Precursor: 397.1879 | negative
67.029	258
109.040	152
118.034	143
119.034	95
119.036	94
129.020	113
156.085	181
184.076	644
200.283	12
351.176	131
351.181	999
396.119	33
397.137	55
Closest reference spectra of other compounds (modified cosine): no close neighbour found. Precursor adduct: [M+HCOO]-. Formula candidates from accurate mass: C20H24N4O2 (-0.6 ppm), C15H27F3N4S (-3.3 ppm), C19H29ClN2O2 (-5.8 ppm), C16H30ClFN2O3 (-9.1 ppm); 36 CHNOPSFCl formulas within 10 ppm. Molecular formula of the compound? C20H24N4O2. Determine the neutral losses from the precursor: CH2O2 (formic acid from the adduct) to 351.181. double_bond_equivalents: 11. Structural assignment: C1COC(Cn2cccn2)CN1C(=O)NC1C2CCc3ccccc3C21. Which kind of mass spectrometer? Bruker timsTOF Pro 2. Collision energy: 20/40/60 eV combined. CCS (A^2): 202.4.
